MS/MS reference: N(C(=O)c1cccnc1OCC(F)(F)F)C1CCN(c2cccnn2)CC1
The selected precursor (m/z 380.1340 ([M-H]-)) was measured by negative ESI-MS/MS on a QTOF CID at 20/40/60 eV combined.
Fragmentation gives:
[78.9994, 12%]; [103.0302, 4%] = C6H3N2-; [136.0201, 23%] = C7H3FNO-; [159.0214, 13%]; [178.0185, 52%]; [185.0704, 5%] = C11H9N2O-; [213.0673, 61%] = C12H9N2O2-; [320.1154, 16%] = C17H14N5O2-; [334.1371, 3%]; [340.1217, 100%] = C17H15FN5O2-; [360.1269, 21%] = C17H16F2N5O2-; [380.1347, 27%] = C17H17F3N5O2-
